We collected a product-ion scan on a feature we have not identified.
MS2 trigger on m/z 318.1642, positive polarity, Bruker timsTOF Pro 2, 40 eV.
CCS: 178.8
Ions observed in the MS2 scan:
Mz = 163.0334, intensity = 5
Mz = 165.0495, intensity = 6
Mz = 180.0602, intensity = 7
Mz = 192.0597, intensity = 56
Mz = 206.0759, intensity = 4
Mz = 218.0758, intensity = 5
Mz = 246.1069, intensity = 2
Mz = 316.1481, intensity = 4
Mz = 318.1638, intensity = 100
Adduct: [M+H]+
Neutral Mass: 317.1562
Precursor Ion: C17H24N3OS+
Fragments: 218.0758 C11H12N3S+; 206.0759 C10H12N3S+; 192.0597 C9H10N3S+; 180.0602 C8H10N3S+; 165.0495 C8H9N2S+; 163.0334 C8H7N2S+
Formula: C17H23N3OS
Rdbe: 8
Groups: aniline nitrogen; piperidine; thiophene; pyrimidine
Smiles: s1c(C)c(C)c2c(N3CCC(C4CCOC4)CC3)ncnc12
